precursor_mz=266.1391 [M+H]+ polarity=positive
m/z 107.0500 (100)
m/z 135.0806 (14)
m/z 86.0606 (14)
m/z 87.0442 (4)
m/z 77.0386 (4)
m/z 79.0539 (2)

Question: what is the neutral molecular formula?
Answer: C14H19NO4
Question: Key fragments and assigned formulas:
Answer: 135.0806 C9H11O+; 107.0500 C7H7O+; 87.0442 C4H7O2+; 86.0606 C4H8NO+; 77.0386 C6H5+
Question: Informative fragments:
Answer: 107.0500 = hydroxybenzyl, 77.0386 = phenyl
Question: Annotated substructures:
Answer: carboxylic acid; amide; benzene ring
Question: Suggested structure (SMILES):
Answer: CCOc1ccc(CC(=O)NCCCC(=O)O)cc1
Question: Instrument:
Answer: Bruker timsTOF Pro 2
Question: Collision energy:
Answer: 40 eV
Question: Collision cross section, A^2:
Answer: 165.3
